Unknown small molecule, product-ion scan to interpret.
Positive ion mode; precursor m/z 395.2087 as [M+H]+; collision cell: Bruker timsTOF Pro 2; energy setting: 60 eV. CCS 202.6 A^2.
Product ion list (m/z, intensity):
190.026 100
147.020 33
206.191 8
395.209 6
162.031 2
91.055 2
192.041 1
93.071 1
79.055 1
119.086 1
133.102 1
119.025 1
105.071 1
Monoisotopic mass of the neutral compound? 394.2005. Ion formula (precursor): C22H27N4O3+. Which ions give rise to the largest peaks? 206.191 C14H24N+; 190.026 C8H4N3O3+; 147.020 C7H3N2O2+. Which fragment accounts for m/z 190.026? C8H4N3O3+. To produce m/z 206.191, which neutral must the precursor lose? C8H3N3O3. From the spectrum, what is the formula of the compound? C22H26N4O3. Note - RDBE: 12. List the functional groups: amide, pyridine, piperidine, pyrimidine. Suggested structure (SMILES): O=C(c1cnc2[nH]c(=O)[nH]c(=O)c2c1)N1CCC2(CC1)C1CC3CC(C1)CC2C3.
